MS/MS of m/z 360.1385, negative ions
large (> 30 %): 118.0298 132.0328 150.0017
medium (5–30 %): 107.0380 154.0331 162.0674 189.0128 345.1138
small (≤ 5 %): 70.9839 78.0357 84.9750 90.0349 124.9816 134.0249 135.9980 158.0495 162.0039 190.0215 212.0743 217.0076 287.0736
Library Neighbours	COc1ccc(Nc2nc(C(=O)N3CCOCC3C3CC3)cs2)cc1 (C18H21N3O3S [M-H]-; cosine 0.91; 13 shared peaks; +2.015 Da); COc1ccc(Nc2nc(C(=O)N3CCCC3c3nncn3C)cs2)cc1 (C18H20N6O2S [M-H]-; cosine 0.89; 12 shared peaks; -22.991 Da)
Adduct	[M-H]-
Formula	C18H23N3O3S
Precursor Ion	C18H22N3O3S-
Smiles	c1(Nc2ccc(OC)cc2)nc(C(=O)N2CCCC2C(C)(C)O)cs1
Instrument	Bruker timsTOF Pro 2
Collision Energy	60 eV
Ccs	190.7
